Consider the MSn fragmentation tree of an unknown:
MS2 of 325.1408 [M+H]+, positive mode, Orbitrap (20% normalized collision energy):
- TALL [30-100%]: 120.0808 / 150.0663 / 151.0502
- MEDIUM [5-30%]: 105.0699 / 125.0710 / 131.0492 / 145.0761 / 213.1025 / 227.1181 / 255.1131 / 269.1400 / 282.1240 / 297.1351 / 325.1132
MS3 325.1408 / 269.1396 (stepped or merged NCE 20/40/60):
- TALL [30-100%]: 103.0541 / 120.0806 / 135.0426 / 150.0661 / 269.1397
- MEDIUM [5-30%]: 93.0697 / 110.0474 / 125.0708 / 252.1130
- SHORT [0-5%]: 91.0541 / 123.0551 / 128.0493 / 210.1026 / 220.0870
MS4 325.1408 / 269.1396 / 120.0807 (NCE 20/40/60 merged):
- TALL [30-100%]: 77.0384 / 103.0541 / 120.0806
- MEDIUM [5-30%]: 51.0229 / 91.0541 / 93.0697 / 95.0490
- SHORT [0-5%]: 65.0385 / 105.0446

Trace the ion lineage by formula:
C16H17N6O2+, minus CN2O gives C15H17N4O+, minus C7H7N3O gives C8H10N+
{"formula": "C16H16N6O2", "smiles": "COc1ncccc1NC(=O)C(Cc1ccccc1)n1cnnn1"}
